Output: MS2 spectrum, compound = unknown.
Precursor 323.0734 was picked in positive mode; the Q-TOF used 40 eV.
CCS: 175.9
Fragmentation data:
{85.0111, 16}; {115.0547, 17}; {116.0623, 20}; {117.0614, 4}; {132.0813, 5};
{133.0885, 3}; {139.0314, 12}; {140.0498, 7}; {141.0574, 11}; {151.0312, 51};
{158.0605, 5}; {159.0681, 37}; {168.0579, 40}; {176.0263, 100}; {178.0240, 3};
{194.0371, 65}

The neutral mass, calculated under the [M+H]+ assumption, is 323.0734 - 1.0073 = 322.0661 Da.
Accurate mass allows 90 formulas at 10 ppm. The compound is C14H15ClN4OS (+1.9 ppm, 9 rings plus double bonds).
Peak-by-peak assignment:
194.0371 C10H9ClNO+, loss of C4H7N3S
176.0263 C10H7ClN+, loss of C4H9N3OS
168.0579 C9H11ClN+, loss of C5H5N3OS
151.0312 C9H8Cl+, loss of C5H8N4OS
116.0623 C9H8+, loss of C5H8ClN4OS
Observed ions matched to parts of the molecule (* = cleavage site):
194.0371 *C(=O)N1CCc2cc(Cl)ccc2C1
168.0579 *N1CCc2cc(Cl)ccc2C1
151.0312 *CCc1cc(Cl)ccc1C*
What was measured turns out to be CC(NC(=O)N1CCc2cc(Cl)ccc2C1)c1csnn1, i.e. C14H15ClN4OS.
